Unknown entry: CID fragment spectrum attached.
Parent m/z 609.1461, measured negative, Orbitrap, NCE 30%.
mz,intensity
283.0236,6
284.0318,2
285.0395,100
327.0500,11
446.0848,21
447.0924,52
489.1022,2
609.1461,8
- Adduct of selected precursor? [M-H]-
- MONOISOTOPIC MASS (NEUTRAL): 610.1534
- Looking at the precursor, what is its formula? C27H29O16-
- Assign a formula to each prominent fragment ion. 447.0924 C21H19O11-, 446.0848 C21H18O11-, 285.0395 C15H9O6-
- what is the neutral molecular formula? C27H30O16
- How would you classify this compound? Phenylpropanoids and polyketides / Flavonoids
- Report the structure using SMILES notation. O=c1c(OC2OC(CO)C(O)C(O)C2O)c(-c2ccc(O)cc2)oc2cc(OC3OC(CO)C(O)C(O)C3O)cc(O)c12
